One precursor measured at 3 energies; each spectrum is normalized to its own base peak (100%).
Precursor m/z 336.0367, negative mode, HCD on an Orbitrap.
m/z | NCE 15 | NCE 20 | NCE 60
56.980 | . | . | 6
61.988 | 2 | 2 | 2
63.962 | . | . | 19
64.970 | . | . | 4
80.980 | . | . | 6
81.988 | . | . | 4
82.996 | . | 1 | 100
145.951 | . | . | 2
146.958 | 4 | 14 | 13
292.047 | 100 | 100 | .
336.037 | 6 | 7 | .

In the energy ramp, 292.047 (C14H14NO2S2-) starts as the base peak and 82.996 (C4H3S-) ends as it.
adduct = [M-H]-
fragments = 292.047 C14H14NO2S2-, 146.958 C4H3O2S2-, 82.996 C4H3S-, 63.962 O2S-
formula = C15H15NO4S2
smiles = O=C(O)c1cc(S(=O)(=O)N(Cc2ccccc2)C2CC2)cs1
